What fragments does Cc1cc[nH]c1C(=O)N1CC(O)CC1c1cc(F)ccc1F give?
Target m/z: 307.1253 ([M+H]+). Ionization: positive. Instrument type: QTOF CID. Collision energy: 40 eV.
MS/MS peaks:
Ion m/z:
80.0504, 108.0454, 121.0462, 127.0366, 141.0521, 145.0460, 162.0727, 164.0443, 165.0521, 182.0789, 200.0895
rel. int.:
0.086, 1.000, 0.028, 0.035, 0.099, 0.072, 0.030, 0.042, 0.169, 0.304, 0.040
label:
-, -, -, C7H5F2+, C8H7F2+, -, -, C10H6F2+, C10H7F2+, C10H10F2N+, C10H12F2NO+
CCS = 164.1
